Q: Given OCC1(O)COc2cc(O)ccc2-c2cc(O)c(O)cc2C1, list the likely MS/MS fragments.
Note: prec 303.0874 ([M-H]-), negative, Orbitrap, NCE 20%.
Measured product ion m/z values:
strong (>30%): 303.0866
medium (5-30%): 231.0658
weak (<5%): 243.0658
